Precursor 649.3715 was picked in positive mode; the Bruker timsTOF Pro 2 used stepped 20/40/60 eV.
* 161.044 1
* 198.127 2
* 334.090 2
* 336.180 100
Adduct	[2M+Na]+
Formula	C17H23N5O
Fragments	336.180 C17H23N5NaO+
Smiles	Cn1ncnc1CNC(=O)NCC1(Cc2ccccc2)CCC1
